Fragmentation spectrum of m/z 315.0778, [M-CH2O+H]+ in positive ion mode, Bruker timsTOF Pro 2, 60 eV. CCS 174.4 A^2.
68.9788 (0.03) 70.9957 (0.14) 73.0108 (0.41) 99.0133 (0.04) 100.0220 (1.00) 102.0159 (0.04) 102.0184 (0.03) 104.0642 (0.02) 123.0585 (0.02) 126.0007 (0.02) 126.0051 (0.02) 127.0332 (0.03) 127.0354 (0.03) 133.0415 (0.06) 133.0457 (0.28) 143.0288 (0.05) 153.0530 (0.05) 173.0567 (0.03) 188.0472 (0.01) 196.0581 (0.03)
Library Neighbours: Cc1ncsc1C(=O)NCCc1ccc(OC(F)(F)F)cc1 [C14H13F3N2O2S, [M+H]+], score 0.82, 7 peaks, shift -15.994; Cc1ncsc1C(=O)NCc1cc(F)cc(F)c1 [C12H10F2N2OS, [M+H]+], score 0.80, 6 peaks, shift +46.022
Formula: C15H15F3N2O2S
Precursor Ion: C14H14F3N2OS+
Fragments: 127.0354 C7H5F2+; 100.0220 C4H6NS+; 99.0133 C4H5NS+
Groups: amide; methoxy; benzene ring; thiazole; trifluoromethyl
Smiles: COCC(NC(=O)c1scnc1C)c1cccc(C(F)(F)F)c1
